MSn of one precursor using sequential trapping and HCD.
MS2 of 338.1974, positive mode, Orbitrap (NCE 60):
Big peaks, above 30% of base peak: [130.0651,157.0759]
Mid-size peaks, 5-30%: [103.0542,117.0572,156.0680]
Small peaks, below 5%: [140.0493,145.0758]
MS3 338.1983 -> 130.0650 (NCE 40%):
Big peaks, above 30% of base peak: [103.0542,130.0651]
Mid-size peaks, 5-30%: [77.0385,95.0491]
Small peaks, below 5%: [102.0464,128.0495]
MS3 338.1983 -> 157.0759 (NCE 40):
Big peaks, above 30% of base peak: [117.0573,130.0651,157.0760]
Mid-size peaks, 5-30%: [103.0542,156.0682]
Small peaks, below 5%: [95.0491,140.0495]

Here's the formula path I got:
C19H24N5O+ -(C10H16N4O)-> C9H8N+
C19H24N5O+ -(C9H15N3O)-> C10H9N2+
{"adduct": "[M+H]+", "formula": "C19H23N5O", "smiles": "OC1CC(Cn2cccn2)CC1NCc1ccnn1-c1ccccc1"}
